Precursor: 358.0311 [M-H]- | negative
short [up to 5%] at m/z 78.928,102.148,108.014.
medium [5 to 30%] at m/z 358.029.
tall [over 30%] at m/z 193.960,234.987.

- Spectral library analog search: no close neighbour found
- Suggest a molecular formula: C15H14BrN5O
- Fragment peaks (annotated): 234.987 C10H8BrN2-
- SMILES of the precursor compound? Cc1cc(C(=O)Nc2ccn(C)n2)nn1-c1ccc(Br)cc1
- Which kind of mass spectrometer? Bruker timsTOF Pro 2
- Collision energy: 20 eV
- CCS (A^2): 182.3
